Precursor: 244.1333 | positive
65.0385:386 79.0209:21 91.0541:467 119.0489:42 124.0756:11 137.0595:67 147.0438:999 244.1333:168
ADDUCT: [M+H-H2O]+
FORMULA: C15H19NO3
RDBE: 7
SMILES: CC1(O)CCCN(C(=O)c2ccc3c(c2)CCO3)C1
INSTRUMENT: Orbitrap ID-X, MSn scans merged into one pseudo-MS2
COLLISION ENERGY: NCE 20/30/40/60 merged
